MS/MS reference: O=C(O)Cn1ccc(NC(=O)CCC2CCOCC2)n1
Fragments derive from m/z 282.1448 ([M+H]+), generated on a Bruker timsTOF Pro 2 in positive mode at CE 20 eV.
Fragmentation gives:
{"peakList": [
  {"mz": 142.062, "intensity": 100.0, "annotation": "C5H8N3O2+"},
  {"mz": 95.086, "intensity": 8.6, "annotation": "C7H11+"},
  {"mz": 282.145, "intensity": 6.8, "annotation": "C13H20N3O4+"},
  {"mz": 96.056, "intensity": 5.6, "annotation": "C4H6N3+"},
  {"mz": 123.081, "intensity": 4.9, "annotation": "C8H11O+"},
  {"mz": 264.135, "intensity": 4.2, "annotation": "C13H18N3O3+"},
  {"mz": 141.092, "intensity": 2.8, "annotation": "C8H13O2+"}
]}
Collision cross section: 173.9
